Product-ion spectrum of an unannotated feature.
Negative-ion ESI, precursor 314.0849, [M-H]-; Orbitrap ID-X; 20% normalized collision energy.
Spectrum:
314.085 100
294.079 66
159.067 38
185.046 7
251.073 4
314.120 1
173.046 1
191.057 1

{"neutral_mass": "315.0932", "precursor_ion": "C15H10F2N5O-", "fragments": "294.079 C15H9FN5O-, 185.046 C9H5N4O-, 159.067 C8H7N4-", "neutral_losses": "FH (hydrogen fluoride) to 294.079", "formula": "C15H11F2N5O", "rdbe": "12", "groups": "amide, benzene ring, pyridine, aryl fluoride", "smiles": "O=C(Cc1nc(-c2ccccn2)n[nH]1)Nc1cc(F)ccc1F", "name": "N-(2,5-DIFLUOROPHENYL)-2-[3-(PYRIDIN-2-YL)-1H-1,2,4-TRIAZOL-5-YL]ACETAMIDE"}
